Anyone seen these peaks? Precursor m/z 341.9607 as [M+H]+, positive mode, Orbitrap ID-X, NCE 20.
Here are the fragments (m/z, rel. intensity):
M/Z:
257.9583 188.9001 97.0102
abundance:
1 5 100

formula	C13H12BrNOS2
smiles	O=C(c1cc(Br)cs1)N(Cc1ccsc1)C1CC1
